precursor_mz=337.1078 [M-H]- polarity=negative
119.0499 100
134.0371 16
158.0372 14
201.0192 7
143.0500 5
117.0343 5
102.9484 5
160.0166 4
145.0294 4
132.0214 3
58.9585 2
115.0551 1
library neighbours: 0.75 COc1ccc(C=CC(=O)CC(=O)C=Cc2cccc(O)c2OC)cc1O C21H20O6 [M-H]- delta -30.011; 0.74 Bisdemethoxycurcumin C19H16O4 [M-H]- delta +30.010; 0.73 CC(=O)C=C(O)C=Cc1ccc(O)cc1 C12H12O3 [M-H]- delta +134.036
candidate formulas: C7H21Cl2FN8O2 (+0.7 ppm), C9H22F3N4O2PS (-0.7 ppm), C20H18O5 (-1.0 ppm), C11H17F3N6OS (+4.2 ppm); 41 CHNOPSFCl formulas within 5 ppm
formula: C20H18O5
precursor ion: C20H17O5-
fragments: 201.0192 C11H5O4-; 160.0166 C9H4O3-; 158.0372 C10H6O2-; 145.0294 C9H5O2-; 143.0500 C10H7O-; 134.0371 C8H6O2-; 119.0499 C8H7O-; 117.0343 C8H5O-
rdbe: 12
np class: Shikimates and Phenylpropanoids > Diarylheptanoids
smiles: COc1cc(C=CC(=O)CC(=O)C=Cc2ccc(O)cc2)ccc1O
name: Demethoxycurcumin
main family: Zingiberaceae
instrument: Orbitrap ID-X
collision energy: NCE 60%
